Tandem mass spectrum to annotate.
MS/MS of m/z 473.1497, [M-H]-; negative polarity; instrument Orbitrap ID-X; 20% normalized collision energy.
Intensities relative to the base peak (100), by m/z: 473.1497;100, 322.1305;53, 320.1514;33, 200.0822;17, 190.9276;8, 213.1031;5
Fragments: 322.1305 C17H16N5O2-; 213.1031 C13H13N2O-
Formula: C25H23ClN6O2
Rdbe: 17
Smiles: C(CCC(=O)NCCc1c[nH]c2ccccc12)c1nnc2c(=O)n(-c3ccc(Cl)cc3)ccn12
Name: 4-[7-(4-CHLOROPHENYL)-8-OXO-7H,8H-[1,2,4]TRIAZOLO[4,3-A]PYRAZIN-3-YL]-N-[2-(1H-INDOL-3-YL)ETHYL]BUTANAMIDE
